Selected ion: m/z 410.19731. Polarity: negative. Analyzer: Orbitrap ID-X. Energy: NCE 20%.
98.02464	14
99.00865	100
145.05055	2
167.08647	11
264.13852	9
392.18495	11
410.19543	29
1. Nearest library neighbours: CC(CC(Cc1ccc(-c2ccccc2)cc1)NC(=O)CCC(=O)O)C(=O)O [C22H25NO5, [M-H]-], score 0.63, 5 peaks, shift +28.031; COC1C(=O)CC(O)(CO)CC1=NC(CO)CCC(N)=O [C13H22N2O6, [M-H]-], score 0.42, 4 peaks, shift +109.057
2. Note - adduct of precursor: [M-H]-
3. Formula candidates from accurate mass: C24H29NO5 (0.0 ppm), C19H30ClF4N3 (-4.5 ppm), C22H34FNOS2 (-4.9 ppm); 36 CHNOPSFCl formulas within 5 ppm
4. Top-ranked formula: C24H29NO5
5. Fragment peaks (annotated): 392.18495 C24H26NO4-, 99.00865 C4H3O3-, 98.02464 C4H4NO2-
6. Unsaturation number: 11
7. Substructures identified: carboxylic acid, ester, amide, benzene ring
8. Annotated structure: CCOC(=O)C(C)CC(Cc1ccc(-c2ccccc2)cc1)NC(=O)CCC(=O)O
9. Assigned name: Sacubitril
